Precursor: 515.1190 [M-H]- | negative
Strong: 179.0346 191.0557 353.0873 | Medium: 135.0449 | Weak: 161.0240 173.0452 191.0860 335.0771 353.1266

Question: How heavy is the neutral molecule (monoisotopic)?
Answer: 516.1268
Question: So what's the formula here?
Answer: C25H24O12
Question: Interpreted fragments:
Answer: 353.0873 C16H17O9-; 191.0557 C7H11O6-; 179.0346 C9H7O4-
Question: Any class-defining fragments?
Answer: 191.0557 = quinate, 179.0346 = caffeate
Question: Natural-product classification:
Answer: Shikimates and Phenylpropanoids / Phenylpropanoids (C6-C3) / Cinnamic acids and derivatives
Question: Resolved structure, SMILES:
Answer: C1C(OC(=O)C=Cc2ccc(O)c(O)c2)C(O)C(OC(=O)C=Cc2ccc(O)c(O)c2)CC1(O)C(=O)O
Question: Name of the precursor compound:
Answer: Dicaffeoylquinic acid
Question: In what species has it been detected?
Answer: Ipomoea batatas, Solidago canadensis and 45 more
Question: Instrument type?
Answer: Orbitrap ID-X
Question: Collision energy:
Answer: NCE 30
